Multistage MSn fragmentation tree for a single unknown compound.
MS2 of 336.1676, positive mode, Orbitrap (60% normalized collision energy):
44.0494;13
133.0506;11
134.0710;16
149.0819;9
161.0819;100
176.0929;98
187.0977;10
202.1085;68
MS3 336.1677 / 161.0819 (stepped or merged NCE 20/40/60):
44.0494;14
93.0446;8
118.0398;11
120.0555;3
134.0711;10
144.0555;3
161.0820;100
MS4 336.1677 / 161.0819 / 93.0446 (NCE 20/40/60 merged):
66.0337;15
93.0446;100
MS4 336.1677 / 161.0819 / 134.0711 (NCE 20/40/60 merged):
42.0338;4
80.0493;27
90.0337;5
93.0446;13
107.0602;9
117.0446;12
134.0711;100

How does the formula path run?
C16H18N9+, minus C8H9N5 gives C8H9N4+, minus CHN gives C7H8N3+
ADDUCT	[M+H]+
FORMULA	C16H17N9
SMILES	Cn1cnc2c(N3CCN(c4ncnc5cc[nH]c45)CC3)ncnc21
